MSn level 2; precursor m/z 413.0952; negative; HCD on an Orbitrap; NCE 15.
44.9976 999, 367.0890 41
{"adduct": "[M+HCOO]-", "candidate_formulas": "C17H19Cl2FN4 (-0.2 ppm), C15H20N4O3S2 (-1.9 ppm), C14H25Cl2F3OS (+4.0 ppm); 72 CHNOPSFCl formulas within 5 ppm", "formula": "C15H20N4O3S2", "fragments": "367.0890 C15H19N4O3S2-", "neutral_losses": "CH2O2 (formic acid from the adduct) to 367.0890", "groups": "sulfone; urea; piperidine; thiophene; imidazole", "smiles": "Cn1ccnc1S(=O)(=O)C1CCN(C(=O)NCc2cccs2)CC1"}
